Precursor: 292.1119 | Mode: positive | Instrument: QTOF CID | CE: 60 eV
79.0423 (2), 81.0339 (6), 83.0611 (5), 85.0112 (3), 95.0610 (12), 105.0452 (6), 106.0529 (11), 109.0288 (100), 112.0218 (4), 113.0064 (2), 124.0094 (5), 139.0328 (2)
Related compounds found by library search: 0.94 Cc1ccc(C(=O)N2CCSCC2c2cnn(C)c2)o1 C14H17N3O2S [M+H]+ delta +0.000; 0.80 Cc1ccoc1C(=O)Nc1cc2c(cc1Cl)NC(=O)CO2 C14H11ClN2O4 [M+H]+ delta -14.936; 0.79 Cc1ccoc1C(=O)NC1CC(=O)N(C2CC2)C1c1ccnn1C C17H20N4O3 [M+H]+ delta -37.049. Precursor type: [M+H]+. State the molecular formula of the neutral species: C14H17N3O2S. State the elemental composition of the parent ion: C14H18N3O2S+. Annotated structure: Cc1ccoc1C(=O)N1CCSCC1c1cnn(C)c1.
